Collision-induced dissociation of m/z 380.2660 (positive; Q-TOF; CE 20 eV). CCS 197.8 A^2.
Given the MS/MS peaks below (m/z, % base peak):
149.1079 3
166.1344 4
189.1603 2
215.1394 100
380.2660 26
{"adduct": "[M+H]+", "candidate_formulas": "C19H33N5O3 (+1.0 ppm), C13H34N9O2P (+3.7 ppm), C16H37N5O3S (-7.9 ppm), C24H33N3O (-9.6 ppm); 18 CHNOPSFCl formulas within 10 ppm", "formula": "C19H33N5O3", "groups": "alcohol; methoxy; tertiary amine; urea; piperidine; pyrazole", "smiles": "COCC(O)CN1CCC(NC(=O)NCc2ccn(C3CCCC3)n2)CC1"}
